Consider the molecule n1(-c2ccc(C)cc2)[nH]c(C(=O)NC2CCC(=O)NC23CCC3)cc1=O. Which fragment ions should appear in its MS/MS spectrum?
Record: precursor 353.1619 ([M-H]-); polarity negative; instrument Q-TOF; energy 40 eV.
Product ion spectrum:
131.062 100 C8H7N2-
173.072 90 C10H9N2O-
130.066 76
353.160 47 C19H21N4O3-
325.129 17 C17H17N4O3-
171.058 5 C10H7N2O-
66.000 5 C3NO-
CCS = 194.3
